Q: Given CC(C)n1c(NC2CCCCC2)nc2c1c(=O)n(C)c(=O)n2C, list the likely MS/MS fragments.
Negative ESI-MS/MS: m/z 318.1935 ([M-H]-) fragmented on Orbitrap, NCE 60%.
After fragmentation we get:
STRONG: 193.0594 276.1454
MEDIUM: 232.0829 246.0985 194.0674 178.0361 218.0673 136.0383
